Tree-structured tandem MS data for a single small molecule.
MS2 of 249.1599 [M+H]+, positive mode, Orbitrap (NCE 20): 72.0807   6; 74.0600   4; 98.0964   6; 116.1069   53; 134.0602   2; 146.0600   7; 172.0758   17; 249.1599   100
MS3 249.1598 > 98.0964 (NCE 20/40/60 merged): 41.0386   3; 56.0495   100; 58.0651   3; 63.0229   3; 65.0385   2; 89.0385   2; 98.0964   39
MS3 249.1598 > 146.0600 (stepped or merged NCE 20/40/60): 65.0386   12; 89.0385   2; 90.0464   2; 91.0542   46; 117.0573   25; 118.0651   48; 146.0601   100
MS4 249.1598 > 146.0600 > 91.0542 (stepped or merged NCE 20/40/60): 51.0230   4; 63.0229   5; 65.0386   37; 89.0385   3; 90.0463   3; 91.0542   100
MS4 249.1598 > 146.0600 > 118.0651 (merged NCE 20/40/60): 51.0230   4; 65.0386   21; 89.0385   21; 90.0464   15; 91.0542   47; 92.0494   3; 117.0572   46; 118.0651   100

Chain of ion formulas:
C14H21N2O2+ -(C8H9NO2)-> C6H12N+
C14H21N2O2+ -(C5H13NO)-> C9H8NO+ -(C2HNO)-> C7H7+
C14H21N2O2+ -(C5H13NO)-> C9H8NO+ -(CO)-> C8H8N+
{"formula": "C14H20N2O2", "smiles": "CC(C)NCC(O)COc1cccc2[nH]ccc12", "name": "pindolol"}
